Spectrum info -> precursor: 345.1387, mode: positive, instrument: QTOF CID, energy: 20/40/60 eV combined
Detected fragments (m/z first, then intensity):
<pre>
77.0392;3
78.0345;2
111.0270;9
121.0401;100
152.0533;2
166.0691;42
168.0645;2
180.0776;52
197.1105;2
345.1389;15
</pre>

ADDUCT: [M+H]+
FORMULA: C17H20N4O2S
SMILES: CCc1nc2c(s1)C(N(C)C(=O)C(=O)Nc1cccnc1)CCC2
